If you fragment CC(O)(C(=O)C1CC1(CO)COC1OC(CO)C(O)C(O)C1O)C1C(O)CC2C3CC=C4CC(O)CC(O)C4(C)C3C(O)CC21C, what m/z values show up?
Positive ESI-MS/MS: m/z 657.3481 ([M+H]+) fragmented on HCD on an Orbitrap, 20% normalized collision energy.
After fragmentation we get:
127.0748 <9> [C7H11O2+] 155.0697 <8> [C8H11O3+] 177.0908 <8> [C11H13O2+] 195.1012 <27> [C11H15O3+] 259.1691 <14> [C17H23O2+] 267.1738 <14> [C19H23O+] 269.1897 <24> [C19H25O+] 285.1850 <13> [C19H25O2+] 287.2004 <15> [C19H27O2+] 313.2164 <13> [C21H29O2+] 405.2425 <24> 423.2531 <52> [C27H35O4+] 441.2635 <64> [C27H37O5+] 459.2739 <100> [C27H39O6+] 477.2843 <10> [C27H41O7+] 495.2954 <20> [C27H43O8+]
